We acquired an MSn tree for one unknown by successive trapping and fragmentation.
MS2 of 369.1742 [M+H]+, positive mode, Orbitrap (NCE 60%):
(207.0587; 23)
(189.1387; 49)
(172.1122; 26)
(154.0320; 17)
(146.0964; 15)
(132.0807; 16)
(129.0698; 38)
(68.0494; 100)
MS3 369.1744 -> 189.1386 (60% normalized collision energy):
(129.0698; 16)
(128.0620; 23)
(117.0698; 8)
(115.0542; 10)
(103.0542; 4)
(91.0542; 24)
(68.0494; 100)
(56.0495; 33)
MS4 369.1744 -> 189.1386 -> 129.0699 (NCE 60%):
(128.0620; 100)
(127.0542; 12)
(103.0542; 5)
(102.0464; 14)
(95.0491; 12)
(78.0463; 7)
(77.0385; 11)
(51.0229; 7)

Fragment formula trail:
C20H25N4OS+ -(C8H8N2OS)-> C12H17N2+ -(C2H8N2)-> C10H9+
Formula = C20H24N4OS
Smiles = Cc1sc2nc(C(C)N3CC(N)C(c4ccccc4)C3)[nH]c(=O)c2c1C
